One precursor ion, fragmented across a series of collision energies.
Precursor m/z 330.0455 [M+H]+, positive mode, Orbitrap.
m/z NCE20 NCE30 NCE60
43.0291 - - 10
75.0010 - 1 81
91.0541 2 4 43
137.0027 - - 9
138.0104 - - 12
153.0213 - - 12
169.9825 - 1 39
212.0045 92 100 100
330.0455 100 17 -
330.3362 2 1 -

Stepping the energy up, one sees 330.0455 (C16H13ClN3OS+) lose its lead to 212.0045 (C8H7ClN3S+).
Question: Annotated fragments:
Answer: 212.0045 C8H7ClN3S+; 91.0541 C7H7+
Question: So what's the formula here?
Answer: C16H12ClN3OS
Question: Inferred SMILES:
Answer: O=C(Cc1ccccc1)Nc1nnc(-c2ccccc2Cl)s1
